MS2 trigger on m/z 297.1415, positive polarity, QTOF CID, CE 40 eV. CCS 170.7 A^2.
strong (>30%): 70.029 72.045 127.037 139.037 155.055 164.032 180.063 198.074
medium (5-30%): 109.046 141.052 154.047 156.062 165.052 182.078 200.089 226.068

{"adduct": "[M+H]+", "formula": "C15H18F2N2O2", "smiles": "CC1CC1NC(=O)N1CCOC(c2ccc(F)c(F)c2)C1"}
